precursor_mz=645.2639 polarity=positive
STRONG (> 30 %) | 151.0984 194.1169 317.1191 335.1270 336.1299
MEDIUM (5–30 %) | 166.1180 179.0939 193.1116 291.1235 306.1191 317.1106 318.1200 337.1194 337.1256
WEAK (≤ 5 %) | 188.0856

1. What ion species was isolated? [2M+Na]+
2. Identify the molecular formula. C16H17N5O2
3. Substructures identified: amide; nitrile; pyridine; piperidine
4. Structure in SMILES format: Cc1cc(NC(=O)C2CCN(c3ccc(C#N)cn3)CC2)no1
5. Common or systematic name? 1-(5-cyanopyridin-2-yl)-N-(5-methyl-1,2-oxazol-3-yl)piperidine-4-carboxamide
6. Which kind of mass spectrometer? Bruker timsTOF Pro 2
7. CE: 60 eV
8. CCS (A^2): 232.2
